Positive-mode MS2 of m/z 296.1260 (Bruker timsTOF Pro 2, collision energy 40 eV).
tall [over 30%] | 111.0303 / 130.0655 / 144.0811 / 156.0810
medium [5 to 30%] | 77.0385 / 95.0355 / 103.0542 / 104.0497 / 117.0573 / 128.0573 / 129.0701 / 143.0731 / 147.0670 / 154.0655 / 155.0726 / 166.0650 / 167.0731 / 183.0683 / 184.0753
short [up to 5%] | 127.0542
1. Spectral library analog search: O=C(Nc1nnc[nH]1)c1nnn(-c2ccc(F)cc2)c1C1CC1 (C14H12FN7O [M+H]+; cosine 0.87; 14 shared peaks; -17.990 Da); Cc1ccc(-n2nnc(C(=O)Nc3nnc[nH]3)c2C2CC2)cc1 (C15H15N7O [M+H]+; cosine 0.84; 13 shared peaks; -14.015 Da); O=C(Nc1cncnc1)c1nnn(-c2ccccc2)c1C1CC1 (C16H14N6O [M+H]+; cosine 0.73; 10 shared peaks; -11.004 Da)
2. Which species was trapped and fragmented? [M+H]+
3. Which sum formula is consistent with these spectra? C14H13N7O
4. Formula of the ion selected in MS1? C14H14N7O+
5. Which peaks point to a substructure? 77.0385 = phenyl
6. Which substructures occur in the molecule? amide; benzene ring
7. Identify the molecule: 5-cyclopropyl-1-phenyl-N-(4H-1,2,4-triazol-3-yl)-1H-1,2,3-triazole-4-carboxamide
8. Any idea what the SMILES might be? O=C(Nc1nnc[nH]1)c1nnn(-c2ccccc2)c1C1CC1
